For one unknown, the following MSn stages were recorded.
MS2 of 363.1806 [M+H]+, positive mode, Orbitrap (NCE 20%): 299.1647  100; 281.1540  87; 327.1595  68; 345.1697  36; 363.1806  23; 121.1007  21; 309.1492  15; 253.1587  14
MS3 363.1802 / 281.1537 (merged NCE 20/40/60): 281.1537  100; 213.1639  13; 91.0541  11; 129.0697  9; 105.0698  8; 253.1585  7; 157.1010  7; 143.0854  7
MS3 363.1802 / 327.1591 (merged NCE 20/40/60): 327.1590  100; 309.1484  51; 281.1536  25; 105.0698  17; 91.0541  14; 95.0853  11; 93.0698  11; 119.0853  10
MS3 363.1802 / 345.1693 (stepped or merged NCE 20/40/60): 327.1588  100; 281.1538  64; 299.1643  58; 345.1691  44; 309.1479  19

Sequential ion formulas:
C20H27O6+, minus CH6O4 gives C19H21O2+
C20H27O6+, minus H4O2 gives C20H23O4+
C20H27O6+, minus H2O gives C20H25O5+
1. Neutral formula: C20H26O6
2. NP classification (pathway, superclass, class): Terpenoids / Diterpenoids / Secokaurane diterpenoids
3. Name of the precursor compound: Nodosin
4. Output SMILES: C1CC(C)(C)C2C(O)OCC23C1OC(=O)C12CC(CC(O)C13)C(=C)C2=O
